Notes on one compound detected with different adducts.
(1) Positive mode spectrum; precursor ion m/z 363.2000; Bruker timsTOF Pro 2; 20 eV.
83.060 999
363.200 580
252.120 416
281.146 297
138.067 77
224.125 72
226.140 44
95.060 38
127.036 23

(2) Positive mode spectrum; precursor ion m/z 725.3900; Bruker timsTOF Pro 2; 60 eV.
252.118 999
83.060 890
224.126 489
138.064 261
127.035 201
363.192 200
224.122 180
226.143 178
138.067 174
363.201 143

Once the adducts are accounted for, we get 362.1927 from 363.2000 as [M+H]+; 362.1914 from 725.3900 as [2M+H]+.
FORMULA	C19H24F2N4O
FRAGMENTS	from the [2M+H]+ precursor, 127.035 C7H5F2+; 83.060 C4H7N2+
SMILES	Cn1cc(CNC(=O)N2CCC(CCc3ccc(F)cc3F)CC2)cn1
